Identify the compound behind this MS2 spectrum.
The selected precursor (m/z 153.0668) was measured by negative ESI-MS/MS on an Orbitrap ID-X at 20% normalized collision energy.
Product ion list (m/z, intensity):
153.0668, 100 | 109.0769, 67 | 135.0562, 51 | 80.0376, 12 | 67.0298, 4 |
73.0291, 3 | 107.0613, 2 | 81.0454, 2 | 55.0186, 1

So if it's [M-H]-, the molecule itself is 153.0668 + 1.0073 = 154.0741 Da.
Exactly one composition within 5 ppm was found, C7H10N2O2, at -1.0 ppm and RDBE 4.
Annotated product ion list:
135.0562 C7H7N2O-, loss of water (H2O)
109.0769 C6H9N2-, loss of carbon dioxide (CO2)
80.0376 C4H4N2-, loss of C3H5O2
73.0291 C3H5O2-, loss of C4H4N2
67.0298 C3H3N2-, loss of C4H6O2
Suggested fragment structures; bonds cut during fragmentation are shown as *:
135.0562 *C(=O)C(C)Cc1cnc[nH]1
109.0769 *C(C)Cc1cnc[nH]1
80.0376 *Cc1cnc[nH]1
73.0291 *C(C)C(=O)O
The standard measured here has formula C7H10N2O2 and structure C(C)(Cc1cnc[nH]1)C(=O)O.
